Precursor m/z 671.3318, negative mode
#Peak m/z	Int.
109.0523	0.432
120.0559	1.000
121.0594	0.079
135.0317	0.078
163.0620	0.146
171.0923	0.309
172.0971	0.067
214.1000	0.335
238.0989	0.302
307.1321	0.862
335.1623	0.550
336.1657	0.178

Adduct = [2M-H]-
Formula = C18H20N6O
Groups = amide, pyridine, imidazole
Name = 3-cyclopropyl-5-methyl-N-[1-(4H-1,2,4-triazol-3-yl)cyclobutyl]imidazo[1,5-a]pyridine-6-carboxamide
Smiles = Cc1c(C(=O)NC2(c3nnc[nH]3)CCC2)ccc2cnc(C3CC3)n12
Instrument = Bruker timsTOF Pro 2
Collision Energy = 60 eV
Ccs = 249.9
